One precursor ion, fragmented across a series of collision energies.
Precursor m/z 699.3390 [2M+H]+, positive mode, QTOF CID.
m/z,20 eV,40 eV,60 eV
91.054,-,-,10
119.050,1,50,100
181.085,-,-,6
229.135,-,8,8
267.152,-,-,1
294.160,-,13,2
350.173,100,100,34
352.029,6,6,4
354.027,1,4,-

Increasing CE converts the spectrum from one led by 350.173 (C18H20N7O+) to one led by 119.050 (C8H7O+).
Question: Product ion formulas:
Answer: 350.173 C18H20N7O+, 119.050 C8H7O+
Question: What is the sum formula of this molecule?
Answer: C18H19N7O
Question: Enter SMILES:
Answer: Cc1ccccc1C(=O)N1CC2CC(Nc3ccc4nnnn4n3)C2C1
